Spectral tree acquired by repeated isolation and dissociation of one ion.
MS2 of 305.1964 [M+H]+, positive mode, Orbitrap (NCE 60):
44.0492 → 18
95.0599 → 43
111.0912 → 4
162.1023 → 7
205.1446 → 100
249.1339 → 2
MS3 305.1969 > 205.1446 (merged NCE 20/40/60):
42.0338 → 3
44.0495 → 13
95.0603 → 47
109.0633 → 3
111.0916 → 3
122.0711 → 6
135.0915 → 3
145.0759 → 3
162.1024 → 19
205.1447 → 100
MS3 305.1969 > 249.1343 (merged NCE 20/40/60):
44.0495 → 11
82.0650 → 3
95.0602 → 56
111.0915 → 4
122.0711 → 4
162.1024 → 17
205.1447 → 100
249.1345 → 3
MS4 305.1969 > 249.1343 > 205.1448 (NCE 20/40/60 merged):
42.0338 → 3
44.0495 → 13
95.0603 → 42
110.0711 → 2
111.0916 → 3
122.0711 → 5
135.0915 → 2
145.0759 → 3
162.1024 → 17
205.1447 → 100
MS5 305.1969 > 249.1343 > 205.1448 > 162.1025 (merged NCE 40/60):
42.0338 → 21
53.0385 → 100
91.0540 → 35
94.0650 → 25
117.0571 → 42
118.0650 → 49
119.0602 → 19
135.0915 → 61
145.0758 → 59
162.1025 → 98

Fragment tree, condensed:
C16H25N4O2+ -(C5H8O2)-> C11H17N4+
C16H25N4O2+ -(C4H8)-> C12H17N4O2+ -(CO2)-> C11H17N4+ -(C2H5N)-> C9H12N3+
{"formula": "C16H24N4O2", "name": "tert-butyl 5-(6-methylpyrimidin-4-yl)hexahydropyrrolo[3,4-c]pyrrole-2(1H)-carboxylate", "smiles": "c1nc(C)cc(N2CC3CN(C(=O)OC(C)(C)C)CC3C2)n1"}
